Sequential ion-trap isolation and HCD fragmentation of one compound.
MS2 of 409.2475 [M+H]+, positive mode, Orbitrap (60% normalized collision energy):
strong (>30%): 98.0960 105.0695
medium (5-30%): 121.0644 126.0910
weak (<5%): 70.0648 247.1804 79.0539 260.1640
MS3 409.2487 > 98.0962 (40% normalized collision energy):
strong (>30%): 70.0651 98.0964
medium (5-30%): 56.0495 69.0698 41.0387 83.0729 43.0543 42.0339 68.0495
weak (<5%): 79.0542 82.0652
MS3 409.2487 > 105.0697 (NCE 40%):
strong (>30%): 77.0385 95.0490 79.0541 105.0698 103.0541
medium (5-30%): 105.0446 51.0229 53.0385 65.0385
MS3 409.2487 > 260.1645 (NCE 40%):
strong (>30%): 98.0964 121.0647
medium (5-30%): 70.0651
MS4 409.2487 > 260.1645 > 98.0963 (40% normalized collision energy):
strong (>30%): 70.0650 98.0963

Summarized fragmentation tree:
C25H33N2O3+ -(C19H21NO3)-> C6H12N+
C25H33N2O3+ -(C17H24N2O3)-> C8H9+
C25H33N2O3+ -(C9H11NO)-> C16H22NO2+ -(C10H10O2)-> C6H12N+
- What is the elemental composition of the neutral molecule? C25H32N2O3
- Which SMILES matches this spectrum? COc1ccc(CCC(=O)N2CCCC(C)(C(=O)NCc3ccccc3C)C2)cc1
- Compound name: 1-[3-(4-METHOXYPHENYL)PROPANOYL]-3-METHYL-N-[(2-METHYLPHENYL)METHYL]PIPERIDINE-3-CARBOXAMIDE
